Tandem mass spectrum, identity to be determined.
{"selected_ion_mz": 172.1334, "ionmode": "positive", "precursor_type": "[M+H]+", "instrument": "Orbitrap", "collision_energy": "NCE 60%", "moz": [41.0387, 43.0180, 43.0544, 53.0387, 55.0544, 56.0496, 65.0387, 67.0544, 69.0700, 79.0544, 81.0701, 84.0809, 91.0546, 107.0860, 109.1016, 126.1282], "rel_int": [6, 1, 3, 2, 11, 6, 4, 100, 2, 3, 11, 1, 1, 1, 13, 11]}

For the [M+H]+ case the neutral comes to 172.1334 - 1.0073 = 171.1261 Da.
C9H17NO2 is the only composition matching at 5 ppm (delta +1.1 ppm, RDBE 2).
My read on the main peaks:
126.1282 C8H16N+, loss of formic acid (or H2O + CO) (CH2O2)
109.1016 C8H13+, loss of CH5NO2
81.0701 C6H9+, loss of C3H9NO2
79.0544 C6H7+, loss of C3H11NO2
67.0544 C5H7+, loss of C4H11NO2
65.0387 C5H5+, loss of C4H13NO2
56.0496 C3H6N+, loss of C6H12O2
55.0544 C4H7+, loss of C5H11NO2
41.0387 C3H5+, loss of C6H13NO2
Fragment-to-structure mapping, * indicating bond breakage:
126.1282 *C1(N)CCC(CC)CC1
109.1016 *C1(*)CCC(CC)CC1
The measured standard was 1-Amino-4-ethylcyclohexanecarboxylic acid (C9H17NO2), SMILES CCC1CCC(N)(C(=O)O)CC1.
Predicted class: Organic acids and derivatives / Carboxylic acids and derivatives
